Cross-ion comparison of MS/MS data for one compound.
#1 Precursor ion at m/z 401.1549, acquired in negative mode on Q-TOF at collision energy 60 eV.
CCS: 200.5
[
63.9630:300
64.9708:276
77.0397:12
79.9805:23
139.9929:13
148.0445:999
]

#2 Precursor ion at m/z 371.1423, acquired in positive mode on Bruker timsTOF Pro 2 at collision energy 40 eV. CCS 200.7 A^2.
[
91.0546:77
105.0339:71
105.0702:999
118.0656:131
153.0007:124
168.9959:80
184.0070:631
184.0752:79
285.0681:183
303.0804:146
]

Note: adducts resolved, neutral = 402.1622 from 401.1549 as [M-H]-, 402.1612 from 371.1423 as [M+H-CH3OH]+.
{"formula": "C21H26N2O4S", "fragments": "from the [M+H-CH3OH]+ precursor, 303.0804 C15H15N2O3S+; 285.0681 C15H13N2O2S+; 184.0070 C7H6NO3S+; 118.0656 C8H8N+; 105.0702 C8H9+", "smiles": "C1(NS(=O)(=O)c2cccc(C(=O)NCc3cccc(COC)c3)c2)CCCC1", "name": "3-(cyclopentylsulfamoyl)-N-{[3-(methoxymethyl)phenyl]methyl}benzamide"}
